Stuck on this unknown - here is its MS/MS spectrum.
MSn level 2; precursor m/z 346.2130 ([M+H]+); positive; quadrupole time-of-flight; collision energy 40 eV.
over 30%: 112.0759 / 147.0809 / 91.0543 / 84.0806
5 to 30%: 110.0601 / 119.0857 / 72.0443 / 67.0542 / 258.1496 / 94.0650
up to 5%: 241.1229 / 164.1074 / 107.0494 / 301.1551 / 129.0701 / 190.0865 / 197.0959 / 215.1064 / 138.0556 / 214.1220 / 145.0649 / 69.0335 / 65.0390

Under [M+H]+, neutral M equals 346.2130 - 1.0073 = 345.2057 Da.
Searched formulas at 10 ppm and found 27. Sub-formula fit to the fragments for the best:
C12H27N9OS -0.6 ppm, 97%
C19H27N3O3 +1.4 ppm, 99%
C13H28N7O2P +4.4 ppm, 97%
C12H24FN9O2 +5.9 ppm, 97%
C15H23N9O +9.2 ppm, 95%
C19H27N3O3 accounts for the largest share of fragment intensity and is selected (+1.4 ppm, RDBE 8).
Reading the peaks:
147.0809 C10H11O+, loss of C9H17N3O2
119.0857 C9H11+, loss of C10H17N3O3
112.0759 C6H10NO+, loss of C13H18N2O2
110.0601 C6H8NO+, loss of C13H20N2O2
91.0543 C7H7+, loss of C12H21N3O3; benzyl/tropylium
84.0806 C5H10N+, loss of C14H18N2O3; tetrahydropyridinium (piperidine type)
72.0443 C3H6NO+, loss of C16H22N2O2
Fragment-to-structure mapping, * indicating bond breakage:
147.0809 *C(C)C1COc2ccccc21
84.0806 *C1CCN(*)CC1
72.0443 *C(=O)N(C)C
ID: CC(NC(=O)C1CCN(C(=O)N(C)C)CC1)C1COc2ccccc21  FORMULA: C19H27N3O3
